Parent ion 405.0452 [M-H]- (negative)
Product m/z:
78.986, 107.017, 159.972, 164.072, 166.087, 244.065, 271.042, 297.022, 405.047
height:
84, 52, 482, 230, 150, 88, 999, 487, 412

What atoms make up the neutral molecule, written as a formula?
C16H20Cl2N2O4S
Fragment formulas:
271.042 C12H13Cl2N2O-; 164.072 C9H10NO2-; 159.972 C6H4Cl2N-
Write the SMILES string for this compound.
CC(C(=O)N1CCCCC1C(=O)Nc1ccc(Cl)c(Cl)c1)S(C)(=O)=O
Instrument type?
Bruker timsTOF Pro 2
Which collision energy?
20 eV
CCS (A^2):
192.5
